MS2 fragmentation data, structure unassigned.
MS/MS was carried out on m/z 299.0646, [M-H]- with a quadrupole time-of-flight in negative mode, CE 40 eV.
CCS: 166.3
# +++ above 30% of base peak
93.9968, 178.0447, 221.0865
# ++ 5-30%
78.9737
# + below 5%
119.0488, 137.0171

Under [M-H]-, neutral M equals 299.0646 + 1.0073 = 300.0719 Da.
Exam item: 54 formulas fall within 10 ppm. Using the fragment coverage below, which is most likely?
C11H16N4O2S2 +1.4 ppm, 100%
C7H12F3N6O2P +2.4 ppm, 100%
C10H18ClFN2O3S +2.7 ppm, 99%
C9H18FN2O4PS +3.3 ppm, 100%
C13H17ClN2O2S +6.5 ppm, 100%
Fragment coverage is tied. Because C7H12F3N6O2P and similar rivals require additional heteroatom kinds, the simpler C11H16N4O2S2 is chosen (+1.4 ppm; RDBE 6).
Subformula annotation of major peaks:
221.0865 C10H13N4S-, loss of CH2O2S
178.0447 C8H8N3S-, loss of C3H7NO2S
93.9968 CH4NO2S-, loss of C10H11N3S
78.9737 HNO2S-, loss of C11H14N3S
Putative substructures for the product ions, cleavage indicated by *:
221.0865 *NCCNc1nc(C)nc2scc(C)c12
178.0447 *Nc1nc(C)nc2scc(C)c12
93.9968 *NS(C)(=O)=O
78.9737 *NS(*)(=O)=O
Formula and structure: C11H16N4O2S2; Cc1nc(NCCNS(C)(=O)=O)c2c(C)csc2n1
